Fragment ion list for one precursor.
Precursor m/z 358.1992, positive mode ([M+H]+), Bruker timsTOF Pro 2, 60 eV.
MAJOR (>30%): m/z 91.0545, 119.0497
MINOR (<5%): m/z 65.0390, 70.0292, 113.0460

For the [M+H]+ case the neutral comes to 358.1992 - 1.0073 = 357.1919 Da.
Mass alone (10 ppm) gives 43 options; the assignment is C17H23N7O2, error +1.7 ppm, RDBE 10.
Proposed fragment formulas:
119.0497 C8H7O+, loss of C9H17N7O
91.0545 C7H7+, loss of C10H17N7O2
70.0292 C3H4NO+, loss of C14H20N6O
Matched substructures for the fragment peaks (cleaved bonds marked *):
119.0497 *C(=O)c1ccc(C)cc1
91.0545 *c1ccc(C)cc1
70.0292 *C(=O)NC(*)C
Assigned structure C1CN(C(=O)NC(C)c2nnnn2C)CCN1C(=O)c1ccc(C)cc1; molecular formula C17H23N7O2.
Other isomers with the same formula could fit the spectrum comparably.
